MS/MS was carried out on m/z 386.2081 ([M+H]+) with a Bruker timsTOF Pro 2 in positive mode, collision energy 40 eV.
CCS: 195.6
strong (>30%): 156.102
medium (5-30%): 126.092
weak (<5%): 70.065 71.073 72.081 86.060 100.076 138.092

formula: C21H27N3O4
smiles: O=C(CN1CCOC2(CCOC2)C1)N1c2ccccc2NC(=O)C12CCCC2
